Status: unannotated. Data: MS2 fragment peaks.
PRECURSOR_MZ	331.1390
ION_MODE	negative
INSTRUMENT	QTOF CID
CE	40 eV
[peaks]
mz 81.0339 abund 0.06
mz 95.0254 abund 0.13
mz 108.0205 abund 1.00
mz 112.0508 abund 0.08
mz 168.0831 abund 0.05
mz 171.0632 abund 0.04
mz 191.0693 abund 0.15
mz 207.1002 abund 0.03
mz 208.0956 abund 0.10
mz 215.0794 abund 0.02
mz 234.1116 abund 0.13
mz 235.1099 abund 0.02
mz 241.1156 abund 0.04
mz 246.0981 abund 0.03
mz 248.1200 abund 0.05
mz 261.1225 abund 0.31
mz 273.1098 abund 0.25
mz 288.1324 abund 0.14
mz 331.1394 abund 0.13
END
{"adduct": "[M-H]-", "neutral_mass": "332.1460", "precursor_ion": "C14H18F3N4O2-", "fragments": "288.1324 C13H17F3N3O-; 191.0693 C9H10F3O-; 108.0205 C4H2N3O-", "neutral_losses": "CHNO (isocyanic acid) to 288.1324", "formula": "C14H19F3N4O2", "rdbe": "6", "groups": "amide, pyrazole, trifluoromethyl", "smiles": "NC(=O)Cn1cc(NC(=O)CC2CCC(C(F)(F)F)CC2)cn1"}
